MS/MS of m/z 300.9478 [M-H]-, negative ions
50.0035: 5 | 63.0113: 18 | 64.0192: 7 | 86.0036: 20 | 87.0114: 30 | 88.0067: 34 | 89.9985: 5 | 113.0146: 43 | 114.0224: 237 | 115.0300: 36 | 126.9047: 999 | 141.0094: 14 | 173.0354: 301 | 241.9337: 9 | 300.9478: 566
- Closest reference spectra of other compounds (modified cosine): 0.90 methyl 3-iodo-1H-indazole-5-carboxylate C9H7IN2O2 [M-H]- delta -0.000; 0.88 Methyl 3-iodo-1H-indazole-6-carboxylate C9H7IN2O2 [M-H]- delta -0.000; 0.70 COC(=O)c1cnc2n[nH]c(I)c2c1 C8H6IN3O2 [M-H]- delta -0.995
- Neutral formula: C9H7IN2O2
- Major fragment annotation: 173.0354 C9H5N2O2-, 126.9047 I-, 115.0300 C7H3N2-, 114.0224 C7H2N2-, 113.0146 C7HN2-
- Fingerprint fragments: 126.9047 = iodide
- What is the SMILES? COC(=O)c1cccc2n[nH]c(I)c12
- Which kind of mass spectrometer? Orbitrap ID-X, MSn scans merged into one pseudo-MS2
- Which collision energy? stepped or merged NCE 20/40/45/60
